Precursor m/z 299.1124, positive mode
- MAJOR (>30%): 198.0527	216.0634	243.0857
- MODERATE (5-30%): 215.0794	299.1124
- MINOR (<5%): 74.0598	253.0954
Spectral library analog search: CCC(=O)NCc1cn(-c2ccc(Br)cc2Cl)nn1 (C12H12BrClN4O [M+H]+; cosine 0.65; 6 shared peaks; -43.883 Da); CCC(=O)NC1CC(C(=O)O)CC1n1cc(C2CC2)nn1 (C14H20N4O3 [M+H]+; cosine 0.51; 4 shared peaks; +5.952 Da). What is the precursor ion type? [M+H]+. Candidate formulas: C15H17ClF2N2 (+1.0 ppm), C13H13F3N4O (+3.3 ppm), C13H21F3S2 (+4.9 ppm); 22 CHNOPSFCl formulas within 5 ppm. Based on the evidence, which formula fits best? C13H13F3N4O. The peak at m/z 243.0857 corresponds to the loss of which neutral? C3H4O. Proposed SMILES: CCC(=O)NCc1cn(-c2cccc(C(F)(F)F)c2)nn1. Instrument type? Orbitrap ID-X. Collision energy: 20% (normalized).
